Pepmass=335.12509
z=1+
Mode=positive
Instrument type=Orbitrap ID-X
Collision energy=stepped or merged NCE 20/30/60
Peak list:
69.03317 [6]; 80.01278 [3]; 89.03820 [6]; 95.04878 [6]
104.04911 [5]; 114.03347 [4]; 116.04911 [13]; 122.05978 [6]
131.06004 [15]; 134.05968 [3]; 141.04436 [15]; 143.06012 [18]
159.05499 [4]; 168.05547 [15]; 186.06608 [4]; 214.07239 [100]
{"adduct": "[M+H]+", "neutral_mass": "334.1178", "precursor_ion": "C17H15N6O2+", "fragments": "214.07239 C10H8N5O+; 122.05978 C7H8NO+; 104.04911 C7H6N+", "formula": "C17H14N6O2", "rdbe": "14", "groups": "benzene ring; pyrimidine", "smiles": "O=c1c2nnn(-c3ccccc3)c2ncn1Cc1cnoc1C1CC1"}
